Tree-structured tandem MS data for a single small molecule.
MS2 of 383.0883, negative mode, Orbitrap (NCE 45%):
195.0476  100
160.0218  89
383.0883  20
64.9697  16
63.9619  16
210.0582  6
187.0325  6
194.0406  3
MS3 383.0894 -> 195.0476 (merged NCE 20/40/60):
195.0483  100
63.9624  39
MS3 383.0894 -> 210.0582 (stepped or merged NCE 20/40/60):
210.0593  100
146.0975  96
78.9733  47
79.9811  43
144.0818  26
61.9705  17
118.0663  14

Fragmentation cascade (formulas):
C20H19N2O2S2- -(C10H8N2S)-> C10H11O2S-
C20H19N2O2S2- -(C10H7NS)-> C10H12NO2S-
ADDUCT	[M-H]-
FORMULA	C20H20N2O2S2
SMILES	O=S(=O)(NCc1cccnc1-c1cccs1)c1ccc2c(c1)CCCC2
